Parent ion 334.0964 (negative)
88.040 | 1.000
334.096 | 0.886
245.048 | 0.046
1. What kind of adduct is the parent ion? [M-H]-
2. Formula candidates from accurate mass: C16H18ClN3O3 (0.0 ppm), C10H21F3N3O2PS (-2.2 ppm), C14H22FNO3S2 (+3.5 ppm); 71 CHNOPSFCl formulas within 10 ppm
3. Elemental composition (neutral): C16H18ClN3O3
4. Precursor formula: C16H17ClN3O3-
5. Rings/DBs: 9
6. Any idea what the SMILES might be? n1c(C)c(CC(=O)NC(C)C(=O)O)c(C)n1-c1ccc(Cl)cc1
7. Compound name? (2S)-2-{2-[1-(4-chlorophenyl)-3,5-dimethyl-1H-pyrazol-4-yl]acetamido}propanoic acid
8. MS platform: Bruker timsTOF Pro 2
9. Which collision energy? 20 eV
10. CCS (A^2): 182.4
